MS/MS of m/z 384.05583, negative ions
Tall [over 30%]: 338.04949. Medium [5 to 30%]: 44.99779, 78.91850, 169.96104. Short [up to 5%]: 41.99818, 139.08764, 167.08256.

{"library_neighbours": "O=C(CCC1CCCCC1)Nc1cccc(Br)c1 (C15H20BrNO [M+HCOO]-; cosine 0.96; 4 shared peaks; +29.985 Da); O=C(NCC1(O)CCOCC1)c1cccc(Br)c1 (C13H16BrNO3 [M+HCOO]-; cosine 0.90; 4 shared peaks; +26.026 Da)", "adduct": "[M+HCOO]-", "formula": "C14H18BrN3O2", "fragments": "338.04949 C14H17BrN3O2-; 169.96104 C6H5BrN-; 78.91850 Br-", "groups": "amide; tertiary amine; benzene ring; piperidine; aryl bromide", "smiles": "NC(=O)C1CCN(CC(=O)Nc2ccc(Br)cc2)CC1", "instrument": "Orbitrap ID-X, MSn scans merged into one pseudo-MS2", "collision_energy": "merged NCE 15/20/40/60"}
